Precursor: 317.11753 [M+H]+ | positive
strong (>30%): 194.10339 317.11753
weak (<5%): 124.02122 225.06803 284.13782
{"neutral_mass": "316.1106", "formula": "C14H16N6OS", "fragments": "194.10339 C8H12N5O+; 124.02122 C6H6NS+", "smiles": "c1(SCc2ccccn2)nnc(-c2cn(C)nc2OC)n1C", "instrument": "Orbitrap ID-X", "collision_energy": "NCE 20%"}
